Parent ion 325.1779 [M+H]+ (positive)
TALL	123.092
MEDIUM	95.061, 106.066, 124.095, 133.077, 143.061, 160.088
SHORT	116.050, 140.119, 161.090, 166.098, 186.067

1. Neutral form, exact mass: 324.1699
2. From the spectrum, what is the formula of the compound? C17H20N6O
3. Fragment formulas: 186.067 C10H8N3O+, 166.098 C8H12N3O+, 160.088 C9H10N3+, 143.061 C9H7N2+, 140.119 C7H14N3+, 123.092 C7H11N2+, 106.066 C7H8N+, 95.061 C5H7N2+
4. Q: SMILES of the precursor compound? N(C(=O)NC(C)Cc1cc(C)[nH]n1)c1cnn(-c2ccccc2)c1
5. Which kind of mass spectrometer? Bruker timsTOF Pro 2
6. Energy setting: 40 eV
7. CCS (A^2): 184.9
